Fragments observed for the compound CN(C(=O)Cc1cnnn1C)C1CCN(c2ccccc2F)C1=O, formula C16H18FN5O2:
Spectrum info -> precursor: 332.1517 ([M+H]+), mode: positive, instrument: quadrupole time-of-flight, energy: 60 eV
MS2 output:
68.0502; 119 C4H6N+
77.0394; 89
82.0294; 127
96.0454; 59
97.0641; 63 C6H9O+
122.0406; 228 C7H5FN+
124.0538; 999
125.0719; 68
